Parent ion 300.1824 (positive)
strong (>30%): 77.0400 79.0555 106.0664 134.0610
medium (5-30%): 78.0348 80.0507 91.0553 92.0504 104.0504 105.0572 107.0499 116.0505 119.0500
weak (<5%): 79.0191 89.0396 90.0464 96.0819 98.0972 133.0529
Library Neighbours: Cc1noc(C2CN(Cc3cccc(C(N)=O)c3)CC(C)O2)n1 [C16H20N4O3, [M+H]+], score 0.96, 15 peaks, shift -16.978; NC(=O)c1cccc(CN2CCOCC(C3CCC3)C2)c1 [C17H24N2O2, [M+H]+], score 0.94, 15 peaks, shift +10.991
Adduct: [M+H]+
Neutral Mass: 299.1746
Formula: C16H21N5O
Fragments: 134.0610 C8H8NO+; 106.0664 C7H8N+; 77.0400 C6H5+
Diagnostic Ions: 91.0553 = benzyl/tropylium; 77.0400 = phenyl
Smiles: NC(=O)c1cccc(CN2CCCC(Cn3cncn3)C2)c1
Name: 3-({3-[(1H-1,2,4-triazol-1-yl)methyl]piperidin-1-yl}methyl)benzamide
Instrument: Bruker timsTOF Pro 2
Collision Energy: 60 eV
Ccs: 176.2
